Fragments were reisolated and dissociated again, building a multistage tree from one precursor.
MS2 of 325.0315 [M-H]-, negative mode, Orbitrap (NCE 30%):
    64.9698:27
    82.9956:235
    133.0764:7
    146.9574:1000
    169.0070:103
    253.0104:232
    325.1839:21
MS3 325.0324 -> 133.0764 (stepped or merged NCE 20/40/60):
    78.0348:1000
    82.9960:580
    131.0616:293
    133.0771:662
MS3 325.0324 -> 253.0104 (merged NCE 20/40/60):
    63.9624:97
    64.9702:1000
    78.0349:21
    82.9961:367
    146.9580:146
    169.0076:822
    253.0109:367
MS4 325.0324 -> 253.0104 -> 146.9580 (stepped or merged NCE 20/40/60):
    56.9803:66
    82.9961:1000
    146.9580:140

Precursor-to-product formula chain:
C13H13N2O4S2- -(C5H4O4S2)-> C8H9N2-
C13H13N2O4S2- -(C3H4O2)-> C10H9N2O2S2- -(C6H6N2)-> C4H3O2S2-
{"formula": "C13H14N2O4S2", "smiles": "CC(C(=O)O)N(Cc1cccnc1)S(=O)(=O)c1ccsc1"}
